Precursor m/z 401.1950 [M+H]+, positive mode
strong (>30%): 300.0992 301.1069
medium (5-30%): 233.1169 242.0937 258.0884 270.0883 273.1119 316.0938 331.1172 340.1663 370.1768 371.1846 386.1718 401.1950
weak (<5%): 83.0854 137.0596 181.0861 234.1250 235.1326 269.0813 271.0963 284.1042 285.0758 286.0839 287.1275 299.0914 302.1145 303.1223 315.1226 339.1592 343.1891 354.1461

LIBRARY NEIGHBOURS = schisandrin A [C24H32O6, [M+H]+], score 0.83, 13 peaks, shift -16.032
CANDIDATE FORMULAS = C23H28O6 (-2.2 ppm), C14H30FN4O6P (-2.4 ppm), C16H33O9P (+3.8 ppm); 50 CHNOPSFCl formulas within 5 ppm
FORMULA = C23H28O6
PRECURSOR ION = C23H29O6+
FRAGMENTS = 331.1172 C18H19O6+, 301.1069 C17H17O5+, 300.0992 C17H16O5+
CLASS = Tannins / Hydrolyzable tannins
NP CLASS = Shikimates and Phenylpropanoids / Lignans / Dibenzocyclooctadienes lignans
SMILES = COc1cc2c(c(OC)c1OC)-c1c(cc3c(c1OC)OCO3)CC(C)C(C)C2
MAIN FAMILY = Schisandraceae
INSTRUMENT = Orbitrap ID-X
COLLISION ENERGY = NCE 30%
